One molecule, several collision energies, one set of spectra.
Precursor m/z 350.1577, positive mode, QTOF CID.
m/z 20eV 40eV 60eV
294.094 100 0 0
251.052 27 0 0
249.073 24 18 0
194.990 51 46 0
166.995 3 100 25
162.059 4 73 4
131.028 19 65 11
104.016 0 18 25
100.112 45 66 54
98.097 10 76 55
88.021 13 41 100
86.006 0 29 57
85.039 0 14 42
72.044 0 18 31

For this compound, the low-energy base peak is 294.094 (C10H20N3O3S2+) and the high-energy base peak is 88.021 (C3H6NS+).
Q: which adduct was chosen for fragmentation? [M+H]+
Peak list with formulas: 294.094 C10H20N3O3S2+; 251.052 C8H15N2O3S2+; 249.073 C9H17N2O2S2+; 162.059 C6H12NO2S+; 131.028 C4H7N2OS+; 104.016 C3H6NOS+; 100.112 C6H14N+; 98.097 C6H12N+
Which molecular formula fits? C14H27N3O3S2
Output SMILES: C1CC(C)CN(S(=O)(=O)N2CSCC2C(=O)NC(C)(C)C)C1
